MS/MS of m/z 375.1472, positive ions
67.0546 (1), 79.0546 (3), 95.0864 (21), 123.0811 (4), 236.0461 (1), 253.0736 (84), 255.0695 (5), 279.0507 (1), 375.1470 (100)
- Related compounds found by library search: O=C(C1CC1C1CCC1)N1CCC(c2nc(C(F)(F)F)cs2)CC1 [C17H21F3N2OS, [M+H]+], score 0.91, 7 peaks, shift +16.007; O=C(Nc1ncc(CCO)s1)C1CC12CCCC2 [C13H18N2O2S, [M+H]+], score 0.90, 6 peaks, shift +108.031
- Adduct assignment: [M+H]+
- Which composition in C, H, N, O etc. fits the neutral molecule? C16H21F3N4OS
- What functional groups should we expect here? amide; trifluoromethyl
- Predicted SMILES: C=CCC(CC=C)C(=O)N1CCCN(c2nnc(C(F)(F)F)s2)CC1
- MS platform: Bruker timsTOF Pro 2
- Energy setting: 20 eV
- CCS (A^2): 173.3
